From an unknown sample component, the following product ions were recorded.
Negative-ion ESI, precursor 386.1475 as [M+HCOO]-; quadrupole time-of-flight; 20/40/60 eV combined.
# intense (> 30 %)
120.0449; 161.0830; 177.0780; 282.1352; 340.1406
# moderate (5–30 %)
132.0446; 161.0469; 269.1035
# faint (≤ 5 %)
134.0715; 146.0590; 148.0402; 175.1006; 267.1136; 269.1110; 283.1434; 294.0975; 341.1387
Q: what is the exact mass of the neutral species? 341.1488
Main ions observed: 340.1406 C17H18N5O3-; 177.0780 C8H9N4O-; 161.0830 C8H9N4-
Neutral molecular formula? C17H19N5O3
Structure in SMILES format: CCCc1cc(Oc2ccc(OCC(=O)NC)cc2)n2ncnc2n1
